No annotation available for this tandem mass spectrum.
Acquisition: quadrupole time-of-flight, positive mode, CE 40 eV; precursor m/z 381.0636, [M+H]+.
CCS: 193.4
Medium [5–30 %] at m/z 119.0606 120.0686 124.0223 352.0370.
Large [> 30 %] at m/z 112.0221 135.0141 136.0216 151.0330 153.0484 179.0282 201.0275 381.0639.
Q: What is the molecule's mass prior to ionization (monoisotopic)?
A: 380.0555
Q: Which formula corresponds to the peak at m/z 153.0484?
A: C7H9N2S+
Q: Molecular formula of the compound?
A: C16H11F3N4O2S
Q: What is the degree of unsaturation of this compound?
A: 12
Q: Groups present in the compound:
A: amide; benzene ring; thiophene; pyrazole; trifluoromethyl
Q: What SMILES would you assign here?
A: Cc1nn(C)c2sc(C(=O)Nc3ccc4oc(C(F)(F)F)nc4c3)cc12
